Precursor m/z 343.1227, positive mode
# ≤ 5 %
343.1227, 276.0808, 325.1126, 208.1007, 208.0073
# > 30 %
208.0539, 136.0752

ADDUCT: [M+H]+
FORMULA: C17H18N4O2S
FRAGMENTS: 208.0539 C9H10N3OS+, 136.0752 C8H10NO+
RDBE: 11
SMILES: CC(=O)Nc1ccc2nc(NC(=O)CCCn3cccc3)sc2c1
NAME: N-[6-(acetylamino)-1,3-benzothiazol-2-yl]-4-(1H-pyrrol-1-yl)butanamide
INSTRUMENT: Orbitrap ID-X
COLLISION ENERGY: 20% (normalized)
